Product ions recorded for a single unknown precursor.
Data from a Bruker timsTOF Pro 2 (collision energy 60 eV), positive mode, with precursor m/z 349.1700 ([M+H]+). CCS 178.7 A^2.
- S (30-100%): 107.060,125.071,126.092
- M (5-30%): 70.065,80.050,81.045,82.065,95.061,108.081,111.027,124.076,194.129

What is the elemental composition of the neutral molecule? C17H24N4O2S
State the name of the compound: 2-{2-[(1H-pyrazol-1-yl)methyl]morpholin-4-yl}-N-[2-(thiophen-2-yl)ethyl]propanamide
Enter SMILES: CC(C(=O)NCCc1cccs1)N1CCOC(Cn2cccn2)C1
